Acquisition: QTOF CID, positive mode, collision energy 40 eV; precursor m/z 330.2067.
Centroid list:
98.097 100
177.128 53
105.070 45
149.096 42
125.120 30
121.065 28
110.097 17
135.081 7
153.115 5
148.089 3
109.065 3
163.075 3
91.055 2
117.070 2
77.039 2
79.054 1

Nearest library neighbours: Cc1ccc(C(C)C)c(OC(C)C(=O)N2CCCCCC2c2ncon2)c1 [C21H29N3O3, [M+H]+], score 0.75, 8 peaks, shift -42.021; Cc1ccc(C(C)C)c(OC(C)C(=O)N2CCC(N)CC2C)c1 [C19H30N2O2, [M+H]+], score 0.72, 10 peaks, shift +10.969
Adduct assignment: [M+H-NH3]+
Deduce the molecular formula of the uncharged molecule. C20H30N2O3
Fragmentation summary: 177.128 C12H17O+; 105.070 C8H9+; 98.097 C6H12N+
Degrees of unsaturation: 7
Tentative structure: Cc1ccc(C(C)C)c(OC(C)C(=O)N2CCC(C)CC2C(N)=O)c1
